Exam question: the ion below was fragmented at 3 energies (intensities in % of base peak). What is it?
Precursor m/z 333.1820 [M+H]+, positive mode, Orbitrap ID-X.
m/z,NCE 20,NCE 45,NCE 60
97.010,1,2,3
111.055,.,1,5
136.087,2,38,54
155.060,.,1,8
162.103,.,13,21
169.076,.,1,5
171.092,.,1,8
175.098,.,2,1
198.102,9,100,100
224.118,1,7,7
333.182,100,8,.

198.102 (C12H12N3+) becomes the base peak at high energy, while 333.182 (C19H21N6+) holds that role at low energy.
Which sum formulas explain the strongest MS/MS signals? 198.102 C12H12N3+; 162.103 C9H12N3+; 136.087 C7H10N3+
Suggest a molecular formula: C19H20N6
Best-matching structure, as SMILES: Cc1ccnc(N2CCN(c3ccc(-c4ccccc4)nn3)CC2)n1
